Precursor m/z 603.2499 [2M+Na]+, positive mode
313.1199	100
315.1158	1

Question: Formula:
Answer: C12H22N2O4S
Question: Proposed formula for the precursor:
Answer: C24H44N4NaO8S2+
Question: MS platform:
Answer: Bruker timsTOF Pro 2
Question: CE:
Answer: 20/40/60 eV combined
Question: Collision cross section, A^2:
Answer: 234.2
